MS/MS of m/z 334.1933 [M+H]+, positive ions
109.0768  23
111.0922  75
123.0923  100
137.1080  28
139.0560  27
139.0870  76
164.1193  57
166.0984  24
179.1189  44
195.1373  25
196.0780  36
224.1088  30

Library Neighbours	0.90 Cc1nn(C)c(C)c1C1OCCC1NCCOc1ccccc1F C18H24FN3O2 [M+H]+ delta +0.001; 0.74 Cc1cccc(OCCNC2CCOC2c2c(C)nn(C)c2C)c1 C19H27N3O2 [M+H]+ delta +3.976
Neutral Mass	333.1853
Candidate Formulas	C18H24FN3O2 (+2.3 ppm), C12H26F3N3O4 (-4.6 ppm), C15H25F6N (-9.3 ppm); 28 CHNOPSFCl formulas within 10 ppm
Formula	C18H24FN3O2
Precursor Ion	C18H25FN3O2+
Fragments	224.1088 C12H15FNO2+, 196.0780 C10H11FNO2+, 139.0870 C7H11N2O+, 139.0560 C8H8FO+, 111.0922 C6H11N2+
Rdbe	8
Smiles	C1(c2c(C)nn(C)c2C)OCCC1NCCOc1ccc(F)cc1
Instrument	Bruker timsTOF Pro 2
Collision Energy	40 eV
Ccs	170.9
